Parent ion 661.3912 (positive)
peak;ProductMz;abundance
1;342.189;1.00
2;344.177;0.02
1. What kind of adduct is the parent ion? [2M+Na]+
2. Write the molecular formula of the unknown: C16H25N5O2
3. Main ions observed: 342.189 C16H25N5NaO2+
4. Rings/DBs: 7
5. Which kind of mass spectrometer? Bruker timsTOF Pro 2
6. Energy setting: 40 eV
7. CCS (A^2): 242.3
